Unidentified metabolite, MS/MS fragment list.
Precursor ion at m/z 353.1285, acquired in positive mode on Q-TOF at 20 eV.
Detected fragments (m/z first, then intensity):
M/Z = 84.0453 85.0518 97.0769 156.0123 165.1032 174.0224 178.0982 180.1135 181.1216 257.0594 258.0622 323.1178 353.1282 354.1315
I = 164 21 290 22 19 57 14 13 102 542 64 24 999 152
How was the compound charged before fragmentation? [M+H]+
Deduce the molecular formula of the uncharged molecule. C15H20N4O4S
What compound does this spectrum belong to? N-[(2R,3S)-2-(1,5-dimethyl-1H-pyrazol-4-yl)oxolan-3-yl]-5-methoxypyridine-3-sulfonamide
Candidate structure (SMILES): COc1cncc(S(=O)(=O)NC2CCOC2c2cnn(C)c2C)c1
